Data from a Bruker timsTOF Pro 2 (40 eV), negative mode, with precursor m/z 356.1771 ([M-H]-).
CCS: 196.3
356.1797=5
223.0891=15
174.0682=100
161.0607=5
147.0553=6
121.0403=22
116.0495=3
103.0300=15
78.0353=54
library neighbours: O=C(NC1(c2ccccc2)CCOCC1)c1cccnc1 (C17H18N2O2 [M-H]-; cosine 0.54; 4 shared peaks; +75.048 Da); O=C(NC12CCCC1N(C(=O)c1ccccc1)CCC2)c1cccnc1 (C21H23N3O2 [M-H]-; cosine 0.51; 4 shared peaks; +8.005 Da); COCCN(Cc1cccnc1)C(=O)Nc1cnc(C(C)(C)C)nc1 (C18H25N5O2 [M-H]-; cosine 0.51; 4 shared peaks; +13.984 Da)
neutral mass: 357.1841
candidate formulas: C12H28FN5O4S (-0.6 ppm), C23H23N3O (+0.7 ppm), C15H27F4N3S (-5.1 ppm); 45 CHNOPSFCl formulas within 10 ppm
formula: C23H23N3O
fragments: 223.0891 C14H11N2O-; 174.0682 C9H8N3O-; 161.0607 C8H7N3O-; 147.0553 C8H7N2O-; 121.0403 C6H5N2O-; 116.0495 C8H6N-; 103.0300 C6H3N2-; 78.0353 C5H4N-
smiles: O=C(NC1CN(Cc2ccccc2)CC1c1ccccc1)c1cccnc1
